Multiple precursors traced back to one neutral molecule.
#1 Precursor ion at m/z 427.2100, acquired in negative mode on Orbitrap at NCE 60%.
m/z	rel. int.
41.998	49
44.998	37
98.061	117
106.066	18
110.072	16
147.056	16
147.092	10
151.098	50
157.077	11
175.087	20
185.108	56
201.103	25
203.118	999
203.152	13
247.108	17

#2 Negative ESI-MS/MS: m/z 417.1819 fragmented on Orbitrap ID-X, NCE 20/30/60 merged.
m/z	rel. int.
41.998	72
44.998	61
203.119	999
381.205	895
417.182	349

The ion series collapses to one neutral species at 382.2118 from 427.2100 as [M+HCOO]-, 382.2125 from 417.1819 as [M+Cl]-.
{"formula": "C20H26N6O2", "fragments": "from the [M+Cl]- precursor, 381.205 C20H25N6O2-; 203.119 C12H15N2O-; 41.998 CNO-", "smiles": "Cc1nnc2n1CC(NC(=O)Nc1cccc(CN3CCCCC3=O)c1)CC2"}
